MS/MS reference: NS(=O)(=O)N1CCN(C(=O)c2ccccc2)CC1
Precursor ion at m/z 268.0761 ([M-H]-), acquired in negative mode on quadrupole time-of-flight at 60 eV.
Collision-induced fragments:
dominant (over 30%): 77.966 [NO2S-] 78.973 [HNO2S-]
intermediate (5 to 30%): 61.971 [NOS-] 63.963 [O2S-] 79.981 [H2NO2S-]
